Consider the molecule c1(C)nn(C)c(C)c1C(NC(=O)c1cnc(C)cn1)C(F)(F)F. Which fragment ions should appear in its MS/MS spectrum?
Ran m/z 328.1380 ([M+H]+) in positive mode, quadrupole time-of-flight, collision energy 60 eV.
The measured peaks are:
[
> 83.030: 3
> 89.021: 3
> 93.046: 8
> 95.061: 5
> 103.036: 2
> 109.027: 6
> 109.077: 11
> 110.085: 6
> 111.093: 5
> 122.072: 2
> 130.047: 3
> 136.088: 4
> 141.083: 100
> 150.054: 2
> 171.074: 6
> 191.080: 60
> 214.079: 2
> 234.086: 5
]
